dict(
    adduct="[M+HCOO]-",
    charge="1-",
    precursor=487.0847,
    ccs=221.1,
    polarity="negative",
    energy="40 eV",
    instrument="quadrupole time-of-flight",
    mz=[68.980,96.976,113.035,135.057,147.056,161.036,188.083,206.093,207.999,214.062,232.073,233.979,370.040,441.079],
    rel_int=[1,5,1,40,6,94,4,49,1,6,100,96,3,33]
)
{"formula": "C21H19ClN4O3S", "smiles": "NC(=O)CCNC(=O)c1cccc(NC(=O)Cc2csc(-c3ccccc3Cl)n2)c1"}
